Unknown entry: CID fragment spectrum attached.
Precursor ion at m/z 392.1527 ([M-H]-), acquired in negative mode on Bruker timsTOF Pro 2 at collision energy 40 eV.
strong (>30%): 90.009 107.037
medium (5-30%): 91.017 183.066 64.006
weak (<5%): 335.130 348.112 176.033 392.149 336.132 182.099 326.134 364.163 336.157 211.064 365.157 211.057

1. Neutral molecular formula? C24H19N5O
2. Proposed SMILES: CN(C(=O)c1cccc(-n2ncc(C#N)c2N)c1)c1ccc(-c2ccccc2)cc1
